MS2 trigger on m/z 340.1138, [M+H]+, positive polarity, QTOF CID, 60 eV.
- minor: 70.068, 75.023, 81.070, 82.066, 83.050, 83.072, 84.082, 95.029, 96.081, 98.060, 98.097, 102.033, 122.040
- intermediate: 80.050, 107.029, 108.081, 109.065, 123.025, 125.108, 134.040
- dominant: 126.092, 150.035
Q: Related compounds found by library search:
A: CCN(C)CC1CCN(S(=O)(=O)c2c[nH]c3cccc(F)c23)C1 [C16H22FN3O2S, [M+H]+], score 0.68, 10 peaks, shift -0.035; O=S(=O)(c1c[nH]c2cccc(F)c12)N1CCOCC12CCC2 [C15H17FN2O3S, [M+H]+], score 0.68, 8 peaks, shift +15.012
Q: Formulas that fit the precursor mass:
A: C15H18FN3O3S (+3.6 ppm), C9H19Cl2N9O (-7.2 ppm), C10H21N5O4S2 (+8.9 ppm), C12H20ClF2N5S (-9.1 ppm), C13H18ClN7S (+9.5 ppm); 74 CHNOPSFCl formulas within 10 ppm
Q: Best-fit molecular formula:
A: C15H18FN3O3S
Q: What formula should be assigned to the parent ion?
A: C15H19FN3O3S+
Q: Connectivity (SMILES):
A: NC(=O)CC1CCCN(S(=O)(=O)c2c[nH]c3cccc(F)c23)C1
Q: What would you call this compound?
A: 2-{1-[(4-fluoro-1H-indol-3-yl)sulfonyl]piperidin-3-yl}acetamide
